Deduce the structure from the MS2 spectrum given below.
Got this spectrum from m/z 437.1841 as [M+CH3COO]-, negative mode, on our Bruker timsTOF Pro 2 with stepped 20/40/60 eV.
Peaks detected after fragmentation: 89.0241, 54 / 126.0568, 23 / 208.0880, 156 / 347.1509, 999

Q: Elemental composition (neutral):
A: C21H22N4O3
Q: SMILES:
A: CCOc1ccc2c(c1)C(NC(=O)c1cn(-c3cccc(C)c3)nn1)CCO2
Q: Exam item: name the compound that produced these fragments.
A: N-(6-ethoxy-3,4-dihydro-2H-1-benzopyran-4-yl)-1-(3-methylphenyl)-1H-1,2,3-triazole-4-carboxamide
